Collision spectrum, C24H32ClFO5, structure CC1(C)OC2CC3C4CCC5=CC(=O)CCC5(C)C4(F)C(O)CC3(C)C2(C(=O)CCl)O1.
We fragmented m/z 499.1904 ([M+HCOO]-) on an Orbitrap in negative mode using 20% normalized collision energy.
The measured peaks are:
• {453.183, 100} C24H31ClFO5-
• {44.998, 46}
• {499.189, 4}
• {433.177, 2} C24H30ClO5-
